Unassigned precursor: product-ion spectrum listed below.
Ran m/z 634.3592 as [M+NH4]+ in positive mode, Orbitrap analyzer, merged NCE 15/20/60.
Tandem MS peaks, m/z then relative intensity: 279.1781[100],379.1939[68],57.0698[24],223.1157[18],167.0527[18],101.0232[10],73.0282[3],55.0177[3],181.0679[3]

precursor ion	C35H56NO5S2+
fragments	379.1939 C21H31O4S+; 279.1781 C17H27OS+; 223.1157 C13H19OS+; 101.0232 C4H5O3+; 73.0282 C3H5O2+; 57.0698 C4H9+
formula	C35H52O5S2
rdbe	10
name	Succinobucol
smiles	CC(C)(C)c1cc(SC(C)(C)Sc2cc(C(C)(C)C)c(OC(=O)CCC(=O)O)c(C(C)(C)C)c2)cc(C(C)(C)C)c1O
